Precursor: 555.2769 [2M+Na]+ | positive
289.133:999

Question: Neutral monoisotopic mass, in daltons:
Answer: 266.1431
Question: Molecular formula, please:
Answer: C14H19FN2O2
Question: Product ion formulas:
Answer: 289.133 C14H19FN2NaO2+
Question: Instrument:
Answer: Bruker timsTOF Pro 2
Question: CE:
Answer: 20/40/60 eV combined
Question: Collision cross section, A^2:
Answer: 230.1
